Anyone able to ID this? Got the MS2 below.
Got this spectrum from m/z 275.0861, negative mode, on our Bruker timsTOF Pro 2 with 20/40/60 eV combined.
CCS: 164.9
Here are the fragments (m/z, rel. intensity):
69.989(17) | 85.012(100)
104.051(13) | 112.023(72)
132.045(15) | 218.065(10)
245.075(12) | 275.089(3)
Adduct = [M-H]-
Formula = C14H16N2O2S
Smiles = CCc1ncsc1C(=O)NC(CO)c1ccccc1
Name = 4-ethyl-N-(2-hydroxy-1-phenylethyl)-1,3-thiazole-5-carboxamide
